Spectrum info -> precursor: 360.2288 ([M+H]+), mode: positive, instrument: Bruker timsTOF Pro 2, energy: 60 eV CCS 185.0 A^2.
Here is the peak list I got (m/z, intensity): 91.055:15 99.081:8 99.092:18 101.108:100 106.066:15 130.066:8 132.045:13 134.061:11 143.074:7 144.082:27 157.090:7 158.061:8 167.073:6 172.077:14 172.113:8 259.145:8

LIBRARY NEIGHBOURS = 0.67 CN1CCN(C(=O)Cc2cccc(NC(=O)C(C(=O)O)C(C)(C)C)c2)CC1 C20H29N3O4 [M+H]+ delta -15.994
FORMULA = C20H29N3O3
PRECURSOR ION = C20H30N3O3+
FRAGMENTS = 144.082 C10H10N+, 101.108 C5H13N2+, 99.092 C5H11N2+
SMILES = COCC1(C(=O)Nc2cccc(CC(=O)N3CCN(C)CC3)c2)CCC1
